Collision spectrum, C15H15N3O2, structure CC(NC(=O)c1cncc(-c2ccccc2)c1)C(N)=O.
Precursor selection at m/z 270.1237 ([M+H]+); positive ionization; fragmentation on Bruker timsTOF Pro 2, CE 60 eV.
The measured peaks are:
(77.038) 5 = C6H5+
(78.034) 5 = C5H4N+
(104.050) 3
(115.055) 3
(127.055) 48
(128.050) 7
(129.070) 7
(152.064) 4
(154.066) 100 = C11H8N+
(155.073) 71 = C11H9N+
(167.073) 3
(180.081) 5
(181.077) 5 = C12H9N2+
Collision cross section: 169.8
